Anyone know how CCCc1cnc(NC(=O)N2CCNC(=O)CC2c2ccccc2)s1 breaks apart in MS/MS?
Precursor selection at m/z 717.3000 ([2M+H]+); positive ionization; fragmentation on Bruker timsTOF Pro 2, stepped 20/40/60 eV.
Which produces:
tall (30-100%) at m/z 359.1537	191.1183	169.0439.
medium (5-30%) at m/z 174.0922	86.0599.
short (0-5%) at m/z 131.0501	106.0644	87.0562.
Collision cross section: 260.8
